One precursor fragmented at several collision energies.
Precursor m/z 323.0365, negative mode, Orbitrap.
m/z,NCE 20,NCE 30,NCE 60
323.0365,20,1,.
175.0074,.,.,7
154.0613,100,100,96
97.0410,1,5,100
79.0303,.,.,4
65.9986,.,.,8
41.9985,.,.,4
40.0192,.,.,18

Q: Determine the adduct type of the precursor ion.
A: [M-H]-
Q: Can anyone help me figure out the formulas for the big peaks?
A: 97.0410 C4H5N2O-
Q: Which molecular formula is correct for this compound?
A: C13H13ClN4O2S
Q: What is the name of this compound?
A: N-(4-chlorophenyl)-N'-(1,3-dimethyl-2,6-dioxo-1,2,3,6-tetrahydro-4-pyrimidinyl)thiourea
Q: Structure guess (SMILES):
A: Cn1c(NC(=S)Nc2ccc(Cl)cc2)cc(=O)n(C)c1=O
